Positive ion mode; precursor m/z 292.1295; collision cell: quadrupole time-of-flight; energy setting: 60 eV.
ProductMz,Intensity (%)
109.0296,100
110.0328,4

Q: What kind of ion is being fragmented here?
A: [M+H]+
Q: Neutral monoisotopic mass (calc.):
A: 291.1219
Q: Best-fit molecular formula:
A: C14H17N3O4
Q: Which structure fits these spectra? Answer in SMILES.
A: O1CCN(C(=O)c2ccoc2C)C(c2nc(C)no2)C1C
